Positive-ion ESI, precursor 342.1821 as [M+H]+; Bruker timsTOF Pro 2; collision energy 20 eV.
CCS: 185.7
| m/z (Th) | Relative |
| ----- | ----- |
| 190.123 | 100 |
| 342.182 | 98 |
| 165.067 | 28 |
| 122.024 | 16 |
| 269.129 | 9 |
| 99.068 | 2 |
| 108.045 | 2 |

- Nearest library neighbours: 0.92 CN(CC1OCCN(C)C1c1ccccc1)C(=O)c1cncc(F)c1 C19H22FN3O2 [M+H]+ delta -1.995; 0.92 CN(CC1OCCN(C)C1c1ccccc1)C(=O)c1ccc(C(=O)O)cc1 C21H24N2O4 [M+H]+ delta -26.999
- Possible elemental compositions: C19H23N3O3 (+2.6 ppm), C9H24FN9O2S (-2.8 ppm), C12H28FN5OS2 (+8.5 ppm); 41 CHNOPSFCl formulas within 10 ppm
- Which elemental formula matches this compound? C19H23N3O3
- Deduce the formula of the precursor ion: C19H24N3O3+
- Which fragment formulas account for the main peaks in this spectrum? 269.129 C16H17N2O2+, 190.123 C12H16NO+, 165.067 C8H9N2O2+, 122.024 C6H4NO2+
- Elucidated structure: c1c[nH]c(=O)cc1C(=O)N(C)CC1OCCN(C)C1c1ccccc1
